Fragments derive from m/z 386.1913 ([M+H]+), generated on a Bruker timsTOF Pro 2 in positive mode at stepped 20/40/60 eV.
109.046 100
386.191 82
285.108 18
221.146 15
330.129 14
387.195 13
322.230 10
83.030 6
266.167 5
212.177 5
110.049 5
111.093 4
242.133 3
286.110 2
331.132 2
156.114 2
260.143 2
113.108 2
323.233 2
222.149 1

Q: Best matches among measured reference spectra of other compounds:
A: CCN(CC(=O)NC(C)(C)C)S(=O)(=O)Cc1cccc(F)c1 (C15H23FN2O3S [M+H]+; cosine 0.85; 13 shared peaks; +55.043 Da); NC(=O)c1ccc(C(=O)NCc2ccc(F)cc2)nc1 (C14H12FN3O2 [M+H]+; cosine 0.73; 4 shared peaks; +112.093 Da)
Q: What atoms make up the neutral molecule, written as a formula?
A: C18H28FN3O3S
Q: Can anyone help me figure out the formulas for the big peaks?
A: 330.129 C14H21FN3O3S+; 285.108 C13H18FN2O2S+; 109.046 C7H6F+
Q: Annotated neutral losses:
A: C4H8 (butene) to 330.129
Q: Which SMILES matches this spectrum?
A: CC(C)(C)NC(=O)CN1CCCN(S(=O)(=O)Cc2ccc(F)cc2)CC1
